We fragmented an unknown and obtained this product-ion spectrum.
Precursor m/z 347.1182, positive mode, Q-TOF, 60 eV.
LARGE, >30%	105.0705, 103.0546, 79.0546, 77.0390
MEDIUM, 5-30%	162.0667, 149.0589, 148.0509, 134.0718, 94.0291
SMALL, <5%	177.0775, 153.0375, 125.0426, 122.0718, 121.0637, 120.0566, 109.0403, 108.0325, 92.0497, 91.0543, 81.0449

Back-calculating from [M+H]+, 347.1182 - 1.0073 yields a neutral mass of 346.1109 Da.
Taking C16H18N4O3S from the 90 candidates at 10 ppm (+2.8 ppm error, RDBE 10).
Interpretation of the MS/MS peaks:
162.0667 C8H8N3O+, loss of C8H11NO2S
148.0509 C7H6N3O+, loss of C9H13NO2S
134.0718 C7H8N3+, loss of C9H11NO3S
105.0705 C8H9+, loss of C8H10N4O3S
103.0546 C8H7+, loss of C8H12N4O3S
81.0449 C4H5N2+, loss of C12H14N2O3S
77.0390 C6H5+, loss of C10H14N4O3S; phenyl
Solution: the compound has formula C16H18N4O3S and SMILES Cc1ccc(S(=O)(=O)NCCc2nnc(-c3ccco3)[nH]2)cc1C.
